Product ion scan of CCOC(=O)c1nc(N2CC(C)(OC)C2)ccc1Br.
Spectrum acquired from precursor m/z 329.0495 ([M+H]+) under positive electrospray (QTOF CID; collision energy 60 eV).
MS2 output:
strong (>30%): 76.0190 103.0298 155.9449 [C5H3BrN+] 182.9559 [C6H4BrN2+]
medium (5-30%): 77.0263 104.0372 105.9296 143.0607 [C9H7N2+] 175.0867 [C10H11N2O+]
weak (<5%): 75.0114 117.0578 128.9340
CCS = 165.6
